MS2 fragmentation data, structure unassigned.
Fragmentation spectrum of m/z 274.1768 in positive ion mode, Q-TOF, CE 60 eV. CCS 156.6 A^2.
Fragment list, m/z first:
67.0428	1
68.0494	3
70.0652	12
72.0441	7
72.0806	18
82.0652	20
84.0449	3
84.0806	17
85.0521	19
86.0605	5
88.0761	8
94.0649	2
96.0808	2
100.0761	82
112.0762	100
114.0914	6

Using [M+H]+, the arithmetic 274.1768 - 1.0073 gives 273.1695 Da for M.
7 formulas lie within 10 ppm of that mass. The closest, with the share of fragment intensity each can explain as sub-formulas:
C12H23N3O4 +2.4 ppm, 100%
C13H19N7 -2.5 ppm, 100%
C15H22F3N -3.3 ppm, 25%
C10H20FN7O -6.6 ppm, 100%
C12H24ClN5 -9.2 ppm, 100%
Fragment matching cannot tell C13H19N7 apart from C12H23N3O4; the correct formula is C12H23N3O4 (+2.4 ppm, RDBE 3).
Reading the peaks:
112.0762 C6H10NO+, loss of C6H14N2O3
100.0761 C5H10NO+, loss of C7H14N2O3; methylene-morpholinium
85.0521 C4H7NO+, loss of C8H17N2O3
84.0806 C5H10N+, loss of C7H14N2O4
82.0652 C5H8N+, loss of C7H16N2O4
72.0806 C4H10N+, loss of C8H14N2O4
70.0652 C4H8N+, loss of C8H16N2O4
Fragment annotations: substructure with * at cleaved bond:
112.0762 *CC1CN(C)CCO1
100.0761 *C1CN(C)CCO1
85.0521 *C1CN(*)CCO1
72.0806 *CCN(C)C*
It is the C12H23N3O4 compound drawn as COCCC(=O)N(CC(N)=O)CC1CN(C)CCO1.
